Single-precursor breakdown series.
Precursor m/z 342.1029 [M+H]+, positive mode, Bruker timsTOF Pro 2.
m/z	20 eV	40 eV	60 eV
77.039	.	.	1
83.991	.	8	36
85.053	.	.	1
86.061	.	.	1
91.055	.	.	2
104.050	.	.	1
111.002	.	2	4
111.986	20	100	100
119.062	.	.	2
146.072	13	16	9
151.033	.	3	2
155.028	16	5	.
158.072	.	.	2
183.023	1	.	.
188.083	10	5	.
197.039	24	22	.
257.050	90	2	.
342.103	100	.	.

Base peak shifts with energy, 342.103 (C16H16N5O2S+) first, then 111.986 (C4H2NOS+) at the top of the ramp.
{"fragments": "155.028 C6H7N2OS+; 146.072 C8H8N3+; 111.986 C4H2NOS+; 83.991 C3H2NS+", "formula": "C16H15N5O2S", "smiles": "n1(-c2ccccc2)ncnc1C1COCCN1C(=O)c1ccsn1"}
